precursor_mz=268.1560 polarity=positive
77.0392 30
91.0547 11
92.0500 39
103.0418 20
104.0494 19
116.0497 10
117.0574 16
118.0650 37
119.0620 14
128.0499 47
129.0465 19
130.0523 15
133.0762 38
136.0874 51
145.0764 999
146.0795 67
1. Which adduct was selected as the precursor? [M+H]+
2. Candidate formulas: C15H17N5 (+1.2 ppm), C7H21N7O2S (+3.7 ppm), C10H23FN3O2P (-9.2 ppm), C9H22ClN5O2 (+9.4 ppm); 13 CHNOPSFCl formulas within 10 ppm
3. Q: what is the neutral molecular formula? C15H17N5
4. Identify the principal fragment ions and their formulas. 145.0764 C9H9N2+, 136.0874 C7H10N3+, 128.0499 C9H6N+
5. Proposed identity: 4,6-dimethyl-N-[(1-methyl-1H-1,3-benzodiazol-2-yl)methyl]pyrimidin-2-amine
6. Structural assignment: Cc1cc(C)nc(NCc2nc3ccccc3n2C)n1
7. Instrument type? Bruker timsTOF Pro 2
8. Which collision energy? 40 eV
9. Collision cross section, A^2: 162.6
